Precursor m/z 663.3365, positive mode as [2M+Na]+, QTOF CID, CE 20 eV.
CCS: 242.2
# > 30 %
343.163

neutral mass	320.1736
formula	C17H24N2O4
precursor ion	C34H48N4NaO8+
fragments	343.163 C17H24N2NaO4+
